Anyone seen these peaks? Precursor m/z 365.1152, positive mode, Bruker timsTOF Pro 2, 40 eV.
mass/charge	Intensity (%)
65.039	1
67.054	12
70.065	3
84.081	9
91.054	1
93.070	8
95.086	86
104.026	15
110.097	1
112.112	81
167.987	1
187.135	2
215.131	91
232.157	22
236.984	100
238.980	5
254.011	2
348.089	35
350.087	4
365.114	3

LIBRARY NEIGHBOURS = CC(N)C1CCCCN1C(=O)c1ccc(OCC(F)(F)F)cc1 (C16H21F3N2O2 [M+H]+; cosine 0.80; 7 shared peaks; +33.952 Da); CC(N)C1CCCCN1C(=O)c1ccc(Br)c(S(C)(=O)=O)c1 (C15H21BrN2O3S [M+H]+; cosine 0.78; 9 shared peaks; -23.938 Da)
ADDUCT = [M+H]+
FORMULA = C15H19F3N2O3S
PRECURSOR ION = C15H20F3N2O3S+
SMILES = CC(N)C1CCCCN1C(=O)c1ccc(S(=O)(=O)C(F)(F)F)cc1
